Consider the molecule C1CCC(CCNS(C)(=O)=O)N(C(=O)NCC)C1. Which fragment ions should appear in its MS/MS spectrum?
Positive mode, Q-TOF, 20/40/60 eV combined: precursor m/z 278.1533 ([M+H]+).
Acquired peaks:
tall (over 30%): 233.0956 [C9H17N2O3S+]; 207.1167 [C8H19N2O2S+]; 155.1185 [C8H15N2O+]
medium (5 to 30%): 278.1515; 209.1132; 112.1127 [C7H14N+]; 112.0761 [C6H10NO+]; 108.0121 [C2H6NO2S+]; 95.0865 [C7H11+]; 84.0813 [C5H10N+]
short (up to 5%): 110.0973 [C7H12N+]; 70.0655 [C4H8N+]; 67.0550 [C5H7+]
Collision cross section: 159.3
